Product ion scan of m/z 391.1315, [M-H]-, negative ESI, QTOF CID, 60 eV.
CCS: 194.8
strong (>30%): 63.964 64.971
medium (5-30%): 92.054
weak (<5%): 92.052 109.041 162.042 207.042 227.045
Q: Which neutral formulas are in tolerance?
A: C11H23ClF2N6O5 (+0.3 ppm), C17H23F3N2O3S (+1.6 ppm), C15H31F2O3PS2 (-8.3 ppm); 147 CHNOPSFCl formulas within 10 ppm
Q: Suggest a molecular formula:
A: C17H23F3N2O3S
Q: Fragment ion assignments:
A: 92.054 C3H10NS-; 64.971 HO2S-; 63.964 O2S-
Q: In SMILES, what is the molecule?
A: O=S(=O)(CCc1ccc2c(c1)CCO2)NC1CCN(CC(F)(F)F)CC1
